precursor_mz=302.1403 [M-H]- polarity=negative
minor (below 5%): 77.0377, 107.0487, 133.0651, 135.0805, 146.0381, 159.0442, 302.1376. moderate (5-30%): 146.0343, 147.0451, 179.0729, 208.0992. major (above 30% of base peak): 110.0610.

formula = C17H21NO4
fragments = 208.0992 C11H14NO3-, 179.0729 C10H11O3-, 147.0451 C9H7O2-, 110.0610 C6H8NO-, 107.0487 C7H7O-
smiles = C1=CCC(C(=O)NCC(Cc2ccccc2OC)C(=O)O)C1
name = 3-[(cyclopent-3-en-1-yl)formamido]-2-[(2-methoxyphenyl)methyl]propanoic acid
instrument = Bruker timsTOF Pro 2
collision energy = 40 eV
ccs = 249.6
